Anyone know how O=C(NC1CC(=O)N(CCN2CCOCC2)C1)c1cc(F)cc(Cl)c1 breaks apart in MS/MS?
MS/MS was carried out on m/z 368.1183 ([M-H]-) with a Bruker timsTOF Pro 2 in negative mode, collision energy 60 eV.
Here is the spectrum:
high, over 30%:
133.981 153.987
mid, 5 to 30%:
128.990 198.013 66.000 107.052 196.979 111.034 171.003 198.017
low, up to 5%:
210.124 212.018
